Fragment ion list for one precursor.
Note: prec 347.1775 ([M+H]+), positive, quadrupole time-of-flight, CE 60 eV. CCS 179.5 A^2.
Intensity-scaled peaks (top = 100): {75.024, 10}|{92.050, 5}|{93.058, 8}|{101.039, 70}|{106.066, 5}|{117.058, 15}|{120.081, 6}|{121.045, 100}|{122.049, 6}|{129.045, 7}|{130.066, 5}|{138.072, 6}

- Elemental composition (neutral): C19H23FN2O3
- Inferred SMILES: COC(C)(C(=O)NCC(CO)Cc1cccnc1)c1ccccc1F
